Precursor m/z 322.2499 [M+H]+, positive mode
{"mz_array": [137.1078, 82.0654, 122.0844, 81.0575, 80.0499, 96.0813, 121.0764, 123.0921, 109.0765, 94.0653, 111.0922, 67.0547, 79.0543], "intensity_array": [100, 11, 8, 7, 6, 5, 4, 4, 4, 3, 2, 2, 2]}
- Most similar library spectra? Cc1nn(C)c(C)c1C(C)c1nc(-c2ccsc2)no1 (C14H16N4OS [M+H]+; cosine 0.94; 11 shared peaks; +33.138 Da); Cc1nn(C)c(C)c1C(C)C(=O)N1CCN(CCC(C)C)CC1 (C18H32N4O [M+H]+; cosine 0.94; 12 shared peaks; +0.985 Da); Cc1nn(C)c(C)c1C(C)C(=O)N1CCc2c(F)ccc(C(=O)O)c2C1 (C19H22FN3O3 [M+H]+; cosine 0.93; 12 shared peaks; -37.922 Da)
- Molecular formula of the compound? C18H31N3O2
- Exercise: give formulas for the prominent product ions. 137.1078 C8H13N2+, 122.0844 C7H10N2+, 82.0654 C5H8N+, 81.0575 C5H7N+, 80.0499 C5H6N+
- Which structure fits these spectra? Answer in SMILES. n1c(C)c(C(C)C(=O)NCC2(COC)CCCCC2)c(C)n1C
- Annotated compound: N-{[1-(methoxymethyl)cyclohexyl]methyl}-2-(1,3,5-trimethyl-1H-pyrazol-4-yl)propanamide
- MS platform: Bruker timsTOF Pro 2
- CE: 60 eV
- Collision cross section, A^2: 185.9
